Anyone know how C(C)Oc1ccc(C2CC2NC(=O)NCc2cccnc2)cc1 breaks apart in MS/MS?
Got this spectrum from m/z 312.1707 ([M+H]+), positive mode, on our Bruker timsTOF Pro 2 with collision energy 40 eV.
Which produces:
92.0503; 7% / 93.0582; 14% / 105.0706; 5% / 107.0518; 11% / 109.0767; 4% / 133.0654; 12% / 135.0558; 100%
Collision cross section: 186.8
